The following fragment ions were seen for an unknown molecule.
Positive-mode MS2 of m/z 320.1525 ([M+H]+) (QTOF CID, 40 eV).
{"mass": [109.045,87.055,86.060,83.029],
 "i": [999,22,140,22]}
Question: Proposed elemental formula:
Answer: C15H18FN5O2
Question: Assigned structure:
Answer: CC(=O)NCCNC(=O)Nc1ccnn1Cc1ccccc1F
